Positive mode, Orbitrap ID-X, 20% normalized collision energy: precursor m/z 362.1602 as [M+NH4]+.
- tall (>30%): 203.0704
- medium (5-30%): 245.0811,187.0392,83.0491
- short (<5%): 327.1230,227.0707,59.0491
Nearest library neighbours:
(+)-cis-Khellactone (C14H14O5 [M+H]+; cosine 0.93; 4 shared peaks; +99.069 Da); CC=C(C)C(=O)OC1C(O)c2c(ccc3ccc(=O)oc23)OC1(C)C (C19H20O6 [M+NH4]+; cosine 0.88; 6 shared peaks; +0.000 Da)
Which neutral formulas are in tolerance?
C15H16F4N4O (+1.0 ppm), C19H20O6 (+1.1 ppm), C9H18F2N6O6 (+2.3 ppm), C13H21F4N2O2P (-3.8 ppm), C12H23ClF2N4OS (+4.2 ppm); 38 CHNOPSFCl formulas within 5 ppm
Identify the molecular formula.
C19H20O6
Report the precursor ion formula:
C19H24NO6+
Which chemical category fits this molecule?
Phenylpropanoids and polyketides > Coumarins and derivatives > Pyranocoumarins
What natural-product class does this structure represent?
Shikimates and Phenylpropanoids > Coumarins > Pyranocoumarins
Substructures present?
ester, alcohol, benzene ring
Canonical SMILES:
CC=C(C)C(=O)OC1c2c(ccc3ccc(=O)oc23)OC(C)(C)C1O
What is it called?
Qianhucoumarin A
